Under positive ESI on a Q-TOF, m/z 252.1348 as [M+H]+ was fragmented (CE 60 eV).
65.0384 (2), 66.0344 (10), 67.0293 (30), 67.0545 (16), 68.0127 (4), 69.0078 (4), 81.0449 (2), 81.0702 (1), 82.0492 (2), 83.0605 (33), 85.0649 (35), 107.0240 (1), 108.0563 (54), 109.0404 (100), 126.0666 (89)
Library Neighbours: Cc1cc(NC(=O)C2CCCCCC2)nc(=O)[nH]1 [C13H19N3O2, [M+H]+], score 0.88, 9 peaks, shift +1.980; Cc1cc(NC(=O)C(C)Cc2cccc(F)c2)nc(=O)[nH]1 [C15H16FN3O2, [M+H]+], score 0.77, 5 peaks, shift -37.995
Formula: C12H17N3O3
Fragments: 126.0666 C5H8N3O+; 109.0404 C5H5N2O+; 108.0563 C5H6N3+; 85.0649 C5H9O+; 83.0605 C4H7N2+; 67.0545 C5H7+; 67.0293 C3H3N2+; 66.0344 C4H4N+
Name: N-(6-methyl-2-oxo-1,2-dihydropyrimidin-4-yl)-2-(oxan-2-yl)acetamide
Smiles: Cc1cc(NC(=O)CC2CCCCO2)nc(=O)[nH]1
